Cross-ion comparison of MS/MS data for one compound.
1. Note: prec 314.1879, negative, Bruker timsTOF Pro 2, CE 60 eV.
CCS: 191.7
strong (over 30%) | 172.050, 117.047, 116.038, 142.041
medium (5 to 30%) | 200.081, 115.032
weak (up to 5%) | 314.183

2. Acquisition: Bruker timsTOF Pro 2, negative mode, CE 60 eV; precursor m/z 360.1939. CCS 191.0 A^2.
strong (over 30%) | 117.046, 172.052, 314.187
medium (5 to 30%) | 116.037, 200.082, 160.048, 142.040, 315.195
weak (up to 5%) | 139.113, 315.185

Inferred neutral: 315.1952 from 314.1879 as [M-H]-, 315.1957 from 360.1939 as [M+HCOO]-
formula	C18H25N3O2
fragments	from the [M+HCOO]- precursor, 314.187 C18H24N3O2-, 200.082 C11H10N3O-, 172.052 C9H6N3O-, 142.040 C8H4N3-, 117.046 C7H5N2-
smiles	O=C(NCC(CO)CC1CCCCC1)c1ccc2[nH]cnc2c1
